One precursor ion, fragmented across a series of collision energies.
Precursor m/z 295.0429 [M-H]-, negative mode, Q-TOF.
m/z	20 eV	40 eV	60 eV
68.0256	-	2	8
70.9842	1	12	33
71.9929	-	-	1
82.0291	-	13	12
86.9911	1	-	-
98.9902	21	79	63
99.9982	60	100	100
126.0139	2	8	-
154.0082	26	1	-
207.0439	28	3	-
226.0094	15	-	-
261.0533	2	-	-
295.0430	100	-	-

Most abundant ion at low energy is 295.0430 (C12H12ClN4OS-); at high energy it is 99.9982 (C2H2N3S-).
{"fragments": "226.0094 C10H9ClNOS-, 154.0082 C5H4N3OS-, 99.9982 C2H2N3S-, 98.9902 C4H3OS-, 82.0291 C4H4NO-", "formula": "C12H13ClN4OS", "smiles": "CC(Sc1nnc[nH]1)C(=O)NCc1ccc(Cl)cc1", "name": "N-[(4-chlorophenyl)methyl]-2-(4H-1,2,4-triazol-3-ylsulfanyl)propanamide"}
